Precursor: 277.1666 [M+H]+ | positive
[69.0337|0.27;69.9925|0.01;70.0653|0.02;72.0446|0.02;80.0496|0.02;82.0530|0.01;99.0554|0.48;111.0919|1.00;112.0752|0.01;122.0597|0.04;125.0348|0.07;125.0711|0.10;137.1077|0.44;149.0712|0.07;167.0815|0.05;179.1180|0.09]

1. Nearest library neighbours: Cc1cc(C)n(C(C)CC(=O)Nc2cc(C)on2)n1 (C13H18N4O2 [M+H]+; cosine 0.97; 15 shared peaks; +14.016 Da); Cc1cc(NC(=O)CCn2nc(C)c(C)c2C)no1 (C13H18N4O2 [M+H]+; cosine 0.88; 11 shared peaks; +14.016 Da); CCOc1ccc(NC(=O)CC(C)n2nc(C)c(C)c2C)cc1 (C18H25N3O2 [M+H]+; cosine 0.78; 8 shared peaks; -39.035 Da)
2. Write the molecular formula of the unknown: C14H20N4O2
3. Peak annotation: 137.1077 C8H13N2+, 111.0919 C6H11N2+, 99.0554 C4H7N2O+
4. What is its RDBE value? 7
5. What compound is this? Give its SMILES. C(C)(CC(=O)Nc1cc(C)on1)n1nc(C)c(C)c1C
6. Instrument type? Bruker timsTOF Pro 2
7. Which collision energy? 40 eV
8. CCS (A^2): 166.4
